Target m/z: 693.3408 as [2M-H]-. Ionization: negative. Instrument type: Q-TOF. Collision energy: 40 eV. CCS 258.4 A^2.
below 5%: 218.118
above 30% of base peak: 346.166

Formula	C19H25NO5
Fragments	346.166 C19H24NO5-; 218.118 C13H16NO2-
Smiles	O=C(O)c1cccc(CC(=O)N2CCC(OCC3CCCO3)CC2)c1
Name	3-(2-oxo-2-{4-[(oxolan-2-yl)methoxy]piperidin-1-yl}ethyl)benzoic acid
